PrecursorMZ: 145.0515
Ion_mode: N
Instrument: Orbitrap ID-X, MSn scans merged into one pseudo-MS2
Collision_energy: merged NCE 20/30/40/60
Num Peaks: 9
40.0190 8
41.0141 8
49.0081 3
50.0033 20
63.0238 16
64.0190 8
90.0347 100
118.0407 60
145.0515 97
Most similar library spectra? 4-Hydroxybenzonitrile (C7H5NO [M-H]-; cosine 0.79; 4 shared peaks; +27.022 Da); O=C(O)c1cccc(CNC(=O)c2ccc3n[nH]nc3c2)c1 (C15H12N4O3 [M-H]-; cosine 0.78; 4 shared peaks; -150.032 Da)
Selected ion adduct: [M-H]-
Suggest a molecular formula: C7H6N4
Which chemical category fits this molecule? Organoheterocyclic compounds > Pyridines and derivatives > Pyridyltriazoles
Present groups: pyridine
Can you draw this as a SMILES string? c1cncc(-c2cn[nH]n2)c1
